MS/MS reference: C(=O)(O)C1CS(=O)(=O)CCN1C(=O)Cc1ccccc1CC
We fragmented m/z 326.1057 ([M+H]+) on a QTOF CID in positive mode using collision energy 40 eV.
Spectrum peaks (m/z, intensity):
91.0549 ... 17 <C7H7+> / 103.0544 ... 4 <C8H7+> / 104.0628 ... 4 <C8H8+> / 117.0705 ... 16 <C9H9+> / 119.0862 ... 100 <C9H11+> / 134.0277 ... 7 <C4H8NO2S+>
Ion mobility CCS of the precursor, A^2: 172.1
